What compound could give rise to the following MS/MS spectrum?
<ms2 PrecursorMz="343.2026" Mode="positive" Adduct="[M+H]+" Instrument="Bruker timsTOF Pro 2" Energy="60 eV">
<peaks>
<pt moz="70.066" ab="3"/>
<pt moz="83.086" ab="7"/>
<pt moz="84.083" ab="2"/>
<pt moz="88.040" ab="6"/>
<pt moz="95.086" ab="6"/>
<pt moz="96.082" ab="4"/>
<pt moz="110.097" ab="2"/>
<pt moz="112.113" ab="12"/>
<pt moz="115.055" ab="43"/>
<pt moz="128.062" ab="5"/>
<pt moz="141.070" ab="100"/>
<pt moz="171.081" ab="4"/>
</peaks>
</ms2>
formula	C20H26N2O3
smiles	c12ccccc1ccc(OC)c2CNC(=O)N1CCCC(C)(O)CC1
